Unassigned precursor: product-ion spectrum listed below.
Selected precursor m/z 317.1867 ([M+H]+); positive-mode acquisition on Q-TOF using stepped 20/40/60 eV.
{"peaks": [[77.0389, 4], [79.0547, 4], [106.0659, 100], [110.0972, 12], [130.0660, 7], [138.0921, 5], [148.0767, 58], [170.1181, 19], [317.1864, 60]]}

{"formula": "C18H24N2O3", "smiles": "COC(=O)C12CCCC1CN(Cc1ccccc1NC(C)=O)C2"}
